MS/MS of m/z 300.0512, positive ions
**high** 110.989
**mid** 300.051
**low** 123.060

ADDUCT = [M+H-H2O]+
NEUTRAL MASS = 317.0544
CANDIDATE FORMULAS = C16H15NO2S2 (+0.2 ppm), C11H15F4NOS2 (+4.3 ppm), C10H13Cl2N7O (-4.3 ppm); 35 CHNOPSFCl formulas within 5 ppm
FORMULA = C16H15NO2S2
PRECURSOR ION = C16H14NOS2+
FRAGMENTS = 110.989 C5H3OS+
SMILES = C(NC(=O)c1ccsc1)C(C)(O)c1cc2ccccc2s1
INSTRUMENT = Orbitrap ID-X
COLLISION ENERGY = 20% (normalized)
